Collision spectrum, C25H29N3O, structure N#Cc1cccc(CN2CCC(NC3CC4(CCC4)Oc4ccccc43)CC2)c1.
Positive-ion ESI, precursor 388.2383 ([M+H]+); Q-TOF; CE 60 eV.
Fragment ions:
- +++, > 30 %: 91.054 [C7H7+],116.050 [C8H6N+],131.049 [C9H7O+]
- ++, 5–30 %: 70.067 [C4H8N+],79.054 [C6H7+],107.049 [C7H7O+],117.071 [C9H9+],127.055 [C10H7+],155.083,173.095 [C12H13O+]
Ion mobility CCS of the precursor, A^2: 203.7
